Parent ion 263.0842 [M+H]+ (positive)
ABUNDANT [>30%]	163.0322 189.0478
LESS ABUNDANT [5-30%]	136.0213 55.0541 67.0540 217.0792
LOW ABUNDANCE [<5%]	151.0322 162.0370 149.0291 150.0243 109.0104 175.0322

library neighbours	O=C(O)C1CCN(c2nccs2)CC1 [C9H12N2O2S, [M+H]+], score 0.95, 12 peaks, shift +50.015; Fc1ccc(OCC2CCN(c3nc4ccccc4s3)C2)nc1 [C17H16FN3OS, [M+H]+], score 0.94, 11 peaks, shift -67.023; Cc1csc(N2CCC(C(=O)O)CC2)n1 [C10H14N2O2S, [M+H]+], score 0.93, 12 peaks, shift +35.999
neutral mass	262.0776
candidate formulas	C13H14N2O2S (-2.6 ppm), C11H8F2N6 (-3.5 ppm), C14H15O3P (+4.0 ppm), C8H17F2O5P (-4.7 ppm); 17 CHNOPSFCl formulas within 5 ppm
formula	C13H14N2O2S
smiles	O=C(O)C1CCN(c2nc3ccccc3s2)CC1
instrument	Orbitrap ID-X
collision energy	NCE 60%
